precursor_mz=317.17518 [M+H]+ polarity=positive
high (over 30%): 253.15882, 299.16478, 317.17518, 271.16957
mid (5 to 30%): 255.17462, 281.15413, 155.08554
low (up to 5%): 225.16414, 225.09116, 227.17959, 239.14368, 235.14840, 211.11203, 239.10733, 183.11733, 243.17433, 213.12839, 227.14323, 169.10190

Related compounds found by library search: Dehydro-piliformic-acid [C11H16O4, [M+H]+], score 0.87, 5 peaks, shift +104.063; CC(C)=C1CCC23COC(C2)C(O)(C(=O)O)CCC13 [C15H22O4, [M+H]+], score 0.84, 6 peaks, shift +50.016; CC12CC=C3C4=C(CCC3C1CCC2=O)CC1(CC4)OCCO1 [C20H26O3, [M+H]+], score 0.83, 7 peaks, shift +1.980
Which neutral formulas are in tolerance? C19H24O4 (+1.4 ppm), C14H27F3O2S (-1.5 ppm), C16H25FO5 (-2.2 ppm), C12H21F5N4 (-2.3 ppm); 15 CHNOPSFCl formulas within 5 ppm
What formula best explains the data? C19H24O4
Which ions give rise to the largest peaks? 299.16478 C19H23O3+; 281.15413 C19H21O2+; 271.16957 C18H23O2+; 255.17462 C18H23O+; 253.15882 C18H21O+
What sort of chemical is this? Dicarboxylic acids and derivatives
Suggested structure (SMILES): C12(O)CCC(C)(C=C)C=C1C(=O)OC(=O)C1=C2CCCC1(C)C
Which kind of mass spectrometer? Orbitrap ID-X
Collision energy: 20% (normalized)
